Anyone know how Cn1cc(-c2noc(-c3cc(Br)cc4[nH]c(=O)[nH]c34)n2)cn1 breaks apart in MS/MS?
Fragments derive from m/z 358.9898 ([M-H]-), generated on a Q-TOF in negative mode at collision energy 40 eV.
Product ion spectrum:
strong (>30%): 78.9187 [Br-] 273.9491 299.9519
medium (5-30%): 116.0246 129.0099 [C7HN2O-] 208.9357 [C7H2BrN2O-] 235.9460 236.0582 251.0684 [C12H7N6O-] 251.9414 315.9845
weak (<5%): 90.0097 144.0206 172.0157 237.0293 252.0512 [C12H6N5O2-] 264.0425 [C12H4N6O2-] 265.0485 [C12H5N6O2-] 279.0618 [C13H7N6O2-] 358.9915 [C13H8BrN6O2-]
